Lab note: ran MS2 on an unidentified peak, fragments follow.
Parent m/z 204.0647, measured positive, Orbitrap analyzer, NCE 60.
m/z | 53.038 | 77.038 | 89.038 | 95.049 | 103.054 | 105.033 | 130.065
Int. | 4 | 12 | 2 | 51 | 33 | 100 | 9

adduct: [M+H]+
formula: C11H9NO3
smiles: c1(-c2ccccc2)oc(C)nc1C(=O)O
